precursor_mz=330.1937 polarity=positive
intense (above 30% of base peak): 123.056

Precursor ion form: [M+H]+. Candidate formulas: C16H28ClN3O2 (-1.8 ppm), C17H23N5O2 (+3.8 ppm), C11H28FN5O3S (-9.9 ppm); 25 CHNOPSFCl formulas within 10 ppm. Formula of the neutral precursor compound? C17H23N5O2. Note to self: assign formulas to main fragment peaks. 123.056 C6H7N2O+. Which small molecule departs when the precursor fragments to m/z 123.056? C11H17N3O. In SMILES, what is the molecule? Cc1c(C(=O)N2CCCCC2c2nnc(C3CCC3)o2)cnn1C. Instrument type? Bruker timsTOF Pro 2. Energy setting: 40 eV. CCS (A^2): 183.1.
